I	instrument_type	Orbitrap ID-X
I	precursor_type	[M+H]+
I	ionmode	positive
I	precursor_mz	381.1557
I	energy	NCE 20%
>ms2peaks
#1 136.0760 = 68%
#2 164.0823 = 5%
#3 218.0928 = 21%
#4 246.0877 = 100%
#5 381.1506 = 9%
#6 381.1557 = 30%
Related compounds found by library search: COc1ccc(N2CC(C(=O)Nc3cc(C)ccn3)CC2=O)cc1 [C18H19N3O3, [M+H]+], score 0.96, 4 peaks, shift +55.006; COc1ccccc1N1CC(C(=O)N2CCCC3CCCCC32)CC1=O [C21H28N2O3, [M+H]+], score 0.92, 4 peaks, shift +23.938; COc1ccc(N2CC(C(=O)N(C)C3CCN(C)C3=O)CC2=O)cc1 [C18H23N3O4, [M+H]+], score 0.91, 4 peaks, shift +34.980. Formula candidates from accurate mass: C20H20N4O4 (-0.1 ppm), C16H25FO9 (+0.4 ppm), C21H16N8 (-3.6 ppm), C10H21FN10O3S (-4.9 ppm); 54 CHNOPSFCl formulas within 5 ppm. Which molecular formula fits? C20H20N4O4. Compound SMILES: COc1ccccc1N1CC(C(=O)N2CCC(=O)Nc3ccncc32)CC1=O.
